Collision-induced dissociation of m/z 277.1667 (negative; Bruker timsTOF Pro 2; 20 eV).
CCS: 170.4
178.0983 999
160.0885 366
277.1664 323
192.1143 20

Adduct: [M-H]-
Candidate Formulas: C14H22N4O2 (-1.1 ppm), C13H27ClN2O2 (-7.7 ppm), C12H21F3N4 (+7.7 ppm); 10 CHNOPSFCl formulas within 10 ppm
Formula: C14H22N4O2
Groups: amide, pyridine
Smiles: CC(C)Nc1ncccc1C(=O)N(CC(N)=O)C(C)C
